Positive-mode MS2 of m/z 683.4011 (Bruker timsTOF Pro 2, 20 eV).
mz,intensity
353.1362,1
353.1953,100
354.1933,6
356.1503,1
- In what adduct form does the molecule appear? [2M+Na]+
- Identify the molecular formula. C18H26N4O2
